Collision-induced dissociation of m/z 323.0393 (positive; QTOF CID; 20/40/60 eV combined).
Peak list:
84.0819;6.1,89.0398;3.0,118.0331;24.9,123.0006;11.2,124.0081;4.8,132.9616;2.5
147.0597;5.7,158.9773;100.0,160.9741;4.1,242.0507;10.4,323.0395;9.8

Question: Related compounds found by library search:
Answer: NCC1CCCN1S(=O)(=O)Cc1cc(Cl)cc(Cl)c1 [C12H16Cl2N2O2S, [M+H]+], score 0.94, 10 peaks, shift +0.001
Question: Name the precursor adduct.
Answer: [M+H]+
Question: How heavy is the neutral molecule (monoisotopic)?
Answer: 322.0310
Question: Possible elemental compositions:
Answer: C19H6N4S (+2.2 ppm), C10H12ClF5N2S (-3.0 ppm), C12H16Cl2N2O2S (+3.3 ppm), C14H14Cl2F2O2 (-5.8 ppm), C15H8F2O6 (+9.7 ppm); 101 CHNOPSFCl formulas within 10 ppm
Question: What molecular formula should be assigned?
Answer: C12H16Cl2N2O2S
Question: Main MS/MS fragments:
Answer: 147.0597 C5H11N2OS+; 124.0081 C7H5Cl+; 118.0331 C4H8NOS+; 84.0819 C5H10N+
Question: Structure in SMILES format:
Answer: C1CC(CN)N(S(=O)(=O)Cc2ccc(Cl)c(Cl)c2)C1
Question: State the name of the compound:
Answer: 1-{1-[(3,4-dichlorophenyl)methanesulfonyl]pyrrolidin-2-yl}methanamine
